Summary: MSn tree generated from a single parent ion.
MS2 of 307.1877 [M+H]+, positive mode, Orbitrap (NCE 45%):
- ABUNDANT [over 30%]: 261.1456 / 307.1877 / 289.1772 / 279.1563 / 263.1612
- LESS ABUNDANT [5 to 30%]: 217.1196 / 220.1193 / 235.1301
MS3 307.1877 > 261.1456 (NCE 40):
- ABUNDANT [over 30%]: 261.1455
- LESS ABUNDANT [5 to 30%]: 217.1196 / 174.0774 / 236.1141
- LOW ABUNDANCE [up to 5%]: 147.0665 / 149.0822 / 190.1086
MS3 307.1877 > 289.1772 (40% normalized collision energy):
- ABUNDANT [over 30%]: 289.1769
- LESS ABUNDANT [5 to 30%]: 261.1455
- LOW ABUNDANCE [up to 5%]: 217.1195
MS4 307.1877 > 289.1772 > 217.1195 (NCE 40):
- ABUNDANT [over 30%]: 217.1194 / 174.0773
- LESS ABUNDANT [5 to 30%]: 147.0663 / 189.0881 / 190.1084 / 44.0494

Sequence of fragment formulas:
C14H23N6O2+ -(C2H6O)-> C12H17N6O+
C14H23N6O2+ -(H2O)-> C14H21N6O+ -(C4H8O)-> C10H13N6+
formula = C14H22N6O2
smiles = CCN(CCO)c1nc(N2CCOCC2)c2cnn(C)c2n1
